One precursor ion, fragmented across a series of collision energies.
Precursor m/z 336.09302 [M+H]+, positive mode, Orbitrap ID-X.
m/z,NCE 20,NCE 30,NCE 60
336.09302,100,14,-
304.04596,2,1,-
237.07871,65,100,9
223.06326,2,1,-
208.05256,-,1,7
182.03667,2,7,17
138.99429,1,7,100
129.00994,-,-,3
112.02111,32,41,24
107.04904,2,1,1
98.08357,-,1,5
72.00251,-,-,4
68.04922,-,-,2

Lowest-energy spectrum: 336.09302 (C16H19ClN3OS+) on top. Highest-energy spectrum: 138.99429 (C7H4ClO+) on top.
- Interpreted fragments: 237.07871 C12H14ClN2O+, 182.03667 C9H9ClNO+, 138.99429 C7H4ClO+, 112.02111 C5H6NS+
- Assigned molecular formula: C16H18ClN3OS
- What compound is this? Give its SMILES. c1cc(Cl)cc(C(=O)N2CCN(Cc3nc(C)cs3)CC2)c1
